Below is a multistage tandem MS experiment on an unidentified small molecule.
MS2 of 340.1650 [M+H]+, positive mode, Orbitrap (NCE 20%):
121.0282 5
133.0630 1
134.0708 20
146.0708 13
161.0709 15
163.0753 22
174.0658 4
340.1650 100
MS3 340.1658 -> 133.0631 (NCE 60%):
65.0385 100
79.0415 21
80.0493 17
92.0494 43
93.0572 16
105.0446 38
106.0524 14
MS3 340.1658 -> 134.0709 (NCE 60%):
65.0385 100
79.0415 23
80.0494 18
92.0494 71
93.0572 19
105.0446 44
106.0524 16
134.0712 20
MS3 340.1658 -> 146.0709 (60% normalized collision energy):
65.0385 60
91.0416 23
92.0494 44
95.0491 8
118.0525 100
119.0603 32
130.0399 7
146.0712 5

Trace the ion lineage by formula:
C19H22N3O3+ -(C12H15O3)-> C7H7N3+
C19H22N3O3+ -(C12H14O3)-> C7H8N3+
C19H22N3O3+ -(C11H14O3)-> C8H8N3+
1. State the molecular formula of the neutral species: C19H21N3O3
2. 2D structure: CCCCOc1cccc(OCC(=O)Nc2nc3ccccc3[nH]2)c1
